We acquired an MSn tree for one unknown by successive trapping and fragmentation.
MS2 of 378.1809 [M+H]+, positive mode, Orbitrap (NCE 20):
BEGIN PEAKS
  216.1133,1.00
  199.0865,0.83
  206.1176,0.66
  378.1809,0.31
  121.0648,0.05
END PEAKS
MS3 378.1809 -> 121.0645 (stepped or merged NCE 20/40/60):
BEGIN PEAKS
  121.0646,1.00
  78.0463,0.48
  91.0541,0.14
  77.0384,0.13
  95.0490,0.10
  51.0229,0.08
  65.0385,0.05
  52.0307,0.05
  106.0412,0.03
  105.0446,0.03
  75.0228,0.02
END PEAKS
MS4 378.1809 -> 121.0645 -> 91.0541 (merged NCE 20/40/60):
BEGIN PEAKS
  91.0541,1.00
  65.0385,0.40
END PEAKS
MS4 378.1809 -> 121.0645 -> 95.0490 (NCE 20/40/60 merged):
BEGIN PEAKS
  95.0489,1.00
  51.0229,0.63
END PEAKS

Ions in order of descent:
C22H24N3O3+ -(C14H15N3O2)-> C8H9O+ -(CH2O)-> C7H7+
C22H24N3O3+ -(C14H15N3O2)-> C8H9O+ -(C2H2)-> C6H7O+
Question: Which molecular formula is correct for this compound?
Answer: C22H23N3O3
Question: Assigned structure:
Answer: COc1ccc(CCC(=O)NCCn2nc(-c3ccccc3)ccc2=O)cc1
